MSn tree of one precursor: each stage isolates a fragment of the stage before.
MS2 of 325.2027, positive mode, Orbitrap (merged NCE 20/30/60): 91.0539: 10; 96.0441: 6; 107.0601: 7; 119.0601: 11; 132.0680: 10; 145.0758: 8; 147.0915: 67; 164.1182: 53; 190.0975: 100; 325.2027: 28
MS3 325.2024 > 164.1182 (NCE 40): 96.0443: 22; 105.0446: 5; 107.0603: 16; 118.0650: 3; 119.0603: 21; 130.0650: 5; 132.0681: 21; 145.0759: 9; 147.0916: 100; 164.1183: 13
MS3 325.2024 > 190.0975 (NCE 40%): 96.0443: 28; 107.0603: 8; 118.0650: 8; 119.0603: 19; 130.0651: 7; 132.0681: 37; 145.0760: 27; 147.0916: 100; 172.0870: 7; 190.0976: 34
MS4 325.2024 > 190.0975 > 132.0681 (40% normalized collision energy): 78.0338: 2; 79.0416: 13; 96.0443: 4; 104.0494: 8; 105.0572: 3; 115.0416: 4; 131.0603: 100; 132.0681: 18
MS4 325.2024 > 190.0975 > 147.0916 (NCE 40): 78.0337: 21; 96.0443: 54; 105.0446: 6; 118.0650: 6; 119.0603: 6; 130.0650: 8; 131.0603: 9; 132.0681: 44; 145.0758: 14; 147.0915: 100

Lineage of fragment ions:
C19H25N4O+ -(C10H11NO)-> C9H14N3+
C19H25N4O+ -(C9H13N)-> C10H12N3O+ -(C2H4NO)-> C8H8N2+
C19H25N4O+ -(C9H13N)-> C10H12N3O+ -(CHNO)-> C9H11N2+
Adduct	[M+H]+
Formula	C19H24N4O
Smiles	c1(N2CCC(NC(=O)NCCCc3ccccc3)C2)ccccn1
